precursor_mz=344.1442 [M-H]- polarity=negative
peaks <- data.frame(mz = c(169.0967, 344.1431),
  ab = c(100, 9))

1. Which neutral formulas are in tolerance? C10H25ClFN7OS (+0.3 ppm), C26H19N (-0.8 ppm), C18H23N3O2S (+1.1 ppm), C11H20FN9OS (+5.6 ppm); 56 CHNOPSFCl formulas within 10 ppm
2. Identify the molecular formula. C18H23N3O2S
3. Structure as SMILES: CNC(=O)C(CC(C)C)NC(=O)c1sc(-c2ccccc2)nc1C
4. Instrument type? Bruker timsTOF Pro 2
5. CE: 20 eV
6. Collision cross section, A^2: 199.8
